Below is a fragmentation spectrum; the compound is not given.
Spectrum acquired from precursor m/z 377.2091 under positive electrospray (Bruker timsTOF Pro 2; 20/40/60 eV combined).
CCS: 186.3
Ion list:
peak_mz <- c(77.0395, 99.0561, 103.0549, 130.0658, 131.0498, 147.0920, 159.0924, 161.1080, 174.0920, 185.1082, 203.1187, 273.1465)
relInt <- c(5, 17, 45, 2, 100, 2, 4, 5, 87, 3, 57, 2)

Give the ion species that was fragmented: [M+H]+. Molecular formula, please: C21H24N6O. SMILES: Cc1cccc(C)c1-n1nnnc1CN1CCNC(=O)CC1c1ccccc1. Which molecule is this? 1-{[1-(2,6-dimethylphenyl)-1H-1,2,3,4-tetrazol-5-yl]methyl}-7-phenyl-1,4-diazepan-5-one.
